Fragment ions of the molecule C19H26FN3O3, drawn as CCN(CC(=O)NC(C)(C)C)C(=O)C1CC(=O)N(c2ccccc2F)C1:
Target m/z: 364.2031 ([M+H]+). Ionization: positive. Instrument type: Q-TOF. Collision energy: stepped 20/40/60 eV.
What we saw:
Mass & norm. int. \\
77.039 & 0.031 \\
112.075 & 0.056 \\
122.040 & 0.094 \\
124.056 & 0.276 \\
135.048 & 0.025 \\
138.072 & 0.043 \\
140.071 & 0.036 \\
150.071 & 0.073 \\
164.087 & 0.066 \\
168.064 & 0.021 \\
178.067 & 0.265 \\
241.156 & 0.032 \\
263.120 & 0.842 \\
291.115 & 1.000 \\
